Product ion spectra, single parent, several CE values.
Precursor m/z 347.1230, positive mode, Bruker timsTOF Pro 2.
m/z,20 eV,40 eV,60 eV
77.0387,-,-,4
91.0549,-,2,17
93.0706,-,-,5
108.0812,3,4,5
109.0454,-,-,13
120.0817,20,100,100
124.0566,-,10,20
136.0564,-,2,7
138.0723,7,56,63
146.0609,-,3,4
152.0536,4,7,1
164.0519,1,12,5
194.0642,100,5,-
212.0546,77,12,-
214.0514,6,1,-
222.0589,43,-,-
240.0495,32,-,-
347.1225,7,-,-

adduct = [M+H]+
fragments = 240.0495 C11H11FNO2S+, 222.0589 C11H12NO2S+, 212.0546 C10H11FNOS+, 164.0519 C9H10NS+, 138.0723 C8H9FN+, 124.0566 C7H7FN+, 109.0454 C7H6F+
formula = C18H19FN2O2S
name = 2-({[(5-fluoro-2-methylphenyl)carbamoyl]methyl}sulfanyl)-N-(4-methylphenyl)acetamide
smiles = Cc1ccc(NC(=O)CSCC(=O)Nc2cc(F)ccc2C)cc1
